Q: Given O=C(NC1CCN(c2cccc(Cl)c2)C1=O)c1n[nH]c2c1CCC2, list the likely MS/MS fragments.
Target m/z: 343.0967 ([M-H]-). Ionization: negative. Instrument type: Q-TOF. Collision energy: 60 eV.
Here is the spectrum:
'176.0831','13'(C9H10N3O-) '161.0713','4'(C9H9N2O-) '161.0218','34' '160.0900','3' '133.0760','23'
'132.0563','100'(C7H6N3-) '126.0111','37'(C6H5ClN-) '107.0614','82'(C6H7N2-) '105.0462','40'(C6H5N2-) '102.0348','4'(C7H4N-)
'91.0549','3' '79.0314','5'
